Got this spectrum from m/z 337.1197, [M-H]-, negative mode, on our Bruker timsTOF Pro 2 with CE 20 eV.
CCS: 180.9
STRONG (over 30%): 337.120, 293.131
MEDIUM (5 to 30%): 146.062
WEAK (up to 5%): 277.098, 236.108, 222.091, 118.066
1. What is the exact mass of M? 338.1267
2. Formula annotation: C19H18N2O4
3. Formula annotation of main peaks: 293.131 C18H17N2O2-; 146.062 C9H8NO-; 118.066 C8H8N-
4. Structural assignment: c1(C(=O)O)ccc2c(c1)CCN2C(=O)c1ccc(CNC(C)=O)cc1
